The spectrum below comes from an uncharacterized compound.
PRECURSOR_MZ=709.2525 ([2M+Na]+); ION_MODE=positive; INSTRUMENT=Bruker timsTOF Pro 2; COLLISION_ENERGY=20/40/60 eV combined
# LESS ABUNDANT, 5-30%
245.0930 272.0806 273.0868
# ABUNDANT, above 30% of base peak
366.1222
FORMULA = C21H17N3O2
SMILES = O=C(Nc1ccccc1COc1ccccc1)c1cn2ccccc2n1
